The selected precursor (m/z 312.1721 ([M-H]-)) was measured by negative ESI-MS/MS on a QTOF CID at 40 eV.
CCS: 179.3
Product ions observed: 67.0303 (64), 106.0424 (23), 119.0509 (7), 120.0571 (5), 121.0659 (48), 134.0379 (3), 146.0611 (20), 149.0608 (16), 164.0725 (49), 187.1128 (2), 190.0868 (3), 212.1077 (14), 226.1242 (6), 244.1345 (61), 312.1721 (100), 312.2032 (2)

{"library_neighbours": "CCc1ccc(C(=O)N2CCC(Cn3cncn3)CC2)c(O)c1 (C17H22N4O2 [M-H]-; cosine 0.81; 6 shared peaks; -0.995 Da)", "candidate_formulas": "C18H23N3O2 (+1.1 ppm), C8H21F2N9O2 (+2.4 ppm), C12H25F2N3O4 (-6.2 ppm), C14H19N9 (+9.7 ppm); 26 CHNOPSFCl formulas within 10 ppm", "formula": "C18H23N3O2", "fragments": "244.1345 C15H18NO2-; 212.1077 C14H14NO-; 164.0725 C9H10NO2-; 149.0608 C9H9O2-; 146.0611 C9H8NO-; 121.0659 C8H9O-; 119.0509 C8H7O-; 67.0303 C3H3N2-", "rdbe": "9", "groups": "amide; phenol; benzene ring; piperidine; pyrazole", "smiles": "CCc1ccc(C(=O)N2CCC(Cn3cccn3)CC2)c(O)c1"}
